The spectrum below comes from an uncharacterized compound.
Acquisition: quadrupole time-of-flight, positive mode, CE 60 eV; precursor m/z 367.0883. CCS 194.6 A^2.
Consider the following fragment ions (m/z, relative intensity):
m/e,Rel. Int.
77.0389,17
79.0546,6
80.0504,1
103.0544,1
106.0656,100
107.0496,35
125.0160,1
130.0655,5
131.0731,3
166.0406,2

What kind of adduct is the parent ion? [M+H]+. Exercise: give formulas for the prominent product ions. 107.0496 C7H7O+; 106.0656 C7H8N+; 77.0389 C6H5+. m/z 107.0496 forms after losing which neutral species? C10H13ClN2O2S. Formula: C17H19ClN2O3S. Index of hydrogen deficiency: 9. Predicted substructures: tertiary amine, sulfonamide, benzene ring, morpholine, aryl chloride. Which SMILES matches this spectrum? NS(=O)(=O)c1ccc(CN2CCOC(c3ccc(Cl)cc3)C2)cc1. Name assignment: 4-{[(2S)-2-(4-chlorophenyl)morpholin-4-yl]methyl}benzene-1-sulfonamide.
